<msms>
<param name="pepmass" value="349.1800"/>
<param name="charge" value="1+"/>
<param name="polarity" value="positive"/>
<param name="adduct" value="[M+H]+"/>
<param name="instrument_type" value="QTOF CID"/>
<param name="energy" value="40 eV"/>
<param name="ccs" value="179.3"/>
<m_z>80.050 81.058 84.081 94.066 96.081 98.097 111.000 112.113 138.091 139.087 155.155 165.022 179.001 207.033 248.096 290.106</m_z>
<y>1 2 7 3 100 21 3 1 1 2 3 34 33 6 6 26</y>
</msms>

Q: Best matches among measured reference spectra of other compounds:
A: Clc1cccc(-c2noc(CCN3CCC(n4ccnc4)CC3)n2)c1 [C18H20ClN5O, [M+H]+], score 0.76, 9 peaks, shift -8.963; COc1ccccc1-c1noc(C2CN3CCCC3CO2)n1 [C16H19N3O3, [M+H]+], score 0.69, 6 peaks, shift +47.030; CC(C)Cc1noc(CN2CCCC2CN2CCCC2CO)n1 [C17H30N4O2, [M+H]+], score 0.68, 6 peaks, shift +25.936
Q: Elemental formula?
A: C18H25ClN4O
Q: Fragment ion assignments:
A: 290.106 C15H17ClN3O+; 179.001 C8H4ClN2O+; 165.022 C8H6ClN2+; 98.097 C6H12N+; 96.081 C6H10N+
Q: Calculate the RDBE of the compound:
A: 8
Q: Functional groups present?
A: secondary amine, tertiary amine, benzene ring, piperidine, aryl chloride
Q: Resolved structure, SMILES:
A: CC(C)NC1CCCN(CCc2nc(-c3cccc(Cl)c3)no2)C1
Q: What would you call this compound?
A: 1-{2-[3-(3-chlorophenyl)-1,2,4-oxadiazol-5-yl]ethyl}-N-(propan-2-yl)piperidin-3-amine
